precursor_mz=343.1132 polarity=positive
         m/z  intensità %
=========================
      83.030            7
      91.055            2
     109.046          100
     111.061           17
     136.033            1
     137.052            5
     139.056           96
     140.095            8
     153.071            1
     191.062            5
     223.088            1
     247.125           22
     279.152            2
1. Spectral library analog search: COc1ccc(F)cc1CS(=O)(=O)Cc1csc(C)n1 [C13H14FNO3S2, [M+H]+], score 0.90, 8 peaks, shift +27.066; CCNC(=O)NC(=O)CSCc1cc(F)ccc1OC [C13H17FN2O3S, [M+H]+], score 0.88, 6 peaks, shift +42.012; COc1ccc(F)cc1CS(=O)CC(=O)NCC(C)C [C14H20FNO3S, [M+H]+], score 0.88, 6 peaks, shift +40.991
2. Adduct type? [M+H]+
3. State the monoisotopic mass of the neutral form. 342.1050
4. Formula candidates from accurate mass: C10H23ClN6OS2 (-1.2 ppm), C15H19FN2O4S (+2.8 ppm), C16H20F2N2S2 (+6.8 ppm), C12H21Cl2FN4O2 (+9.8 ppm); 90 CHNOPSFCl formulas within 10 ppm
5. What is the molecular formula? C15H19FN2O4S
6. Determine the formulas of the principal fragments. 139.056 C8H8FO+; 111.061 C7H8F+; 109.046 C7H6F+
7. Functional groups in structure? sulfone, methoxy, benzene ring, aryl fluoride
8. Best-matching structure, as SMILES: COc1ccc(F)cc1CS(=O)(=O)Cc1nnc(C(C)(C)C)o1
9. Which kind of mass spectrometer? Bruker timsTOF Pro 2
10. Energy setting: 40 eV
11. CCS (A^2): 174.2
